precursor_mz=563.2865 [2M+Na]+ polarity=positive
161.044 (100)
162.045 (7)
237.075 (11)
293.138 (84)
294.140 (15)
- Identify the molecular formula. C15H18N4O
- Product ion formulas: 293.138 C15H18N4NaO+, 237.075 C11H10N4NaO+, 161.044 C5H6N4NaO+
- How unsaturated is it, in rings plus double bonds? 9
- Assigned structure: Cn1cnc(C(=O)N2CC(C)(C)C2c2ccccc2)n1
- Instrument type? Bruker timsTOF Pro 2
- Energy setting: 60 eV
- CCS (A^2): 246.8
